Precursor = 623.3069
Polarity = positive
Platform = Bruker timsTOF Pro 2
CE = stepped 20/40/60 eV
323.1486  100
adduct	[2M+Na]+
neutral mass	300.1586
formula	C16H20N4O2
fragments	323.1486 C16H20N4NaO2+
